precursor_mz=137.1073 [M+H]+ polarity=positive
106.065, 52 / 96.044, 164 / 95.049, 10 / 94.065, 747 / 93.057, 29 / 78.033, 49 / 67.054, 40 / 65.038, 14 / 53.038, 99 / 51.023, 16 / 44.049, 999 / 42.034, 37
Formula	C8H12N2
Fragments	106.065 C7H8N+, 94.065 C6H8N+, 78.033 C5H4N+, 44.049 C2H6N+, 42.034 C2H4N+
Neutral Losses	CH5N (methylamine) to 106.065
Np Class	Alkaloids > Nicotinic acid alkaloids
Smiles	CNCCc1ccccn1
Name	betahistine
Instrument	Orbitrap ID-X
Collision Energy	NCE 60%
